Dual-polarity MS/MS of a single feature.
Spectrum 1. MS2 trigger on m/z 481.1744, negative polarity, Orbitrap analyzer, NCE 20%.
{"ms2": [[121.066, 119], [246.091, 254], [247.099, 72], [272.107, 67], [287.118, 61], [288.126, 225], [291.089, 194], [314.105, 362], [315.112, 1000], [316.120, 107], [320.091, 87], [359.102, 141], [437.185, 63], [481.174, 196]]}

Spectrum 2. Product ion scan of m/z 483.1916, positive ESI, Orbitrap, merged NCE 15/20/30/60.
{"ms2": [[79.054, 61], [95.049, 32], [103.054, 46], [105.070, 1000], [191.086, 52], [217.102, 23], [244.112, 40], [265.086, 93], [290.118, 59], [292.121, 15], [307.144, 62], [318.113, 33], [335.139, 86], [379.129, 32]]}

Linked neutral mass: 482.1817 from 481.1744 as [M-H]-; 482.1843 from 483.1916 as [M+H]+
Formula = C29H26N2O5
Fragments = from the [M+H]+ precursor, 335.139 C20H19N2O3+, 307.144 C19H19N2O2+, 290.118 C19H16NO2+, 105.070 C8H9+, 79.054 C6H7+
Smiles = Cc1noc(-c2ccc(-c3ccc(C4(C(=O)O)CC4)cc3)cc2)c1NC(=O)OC(C)c1ccccc1
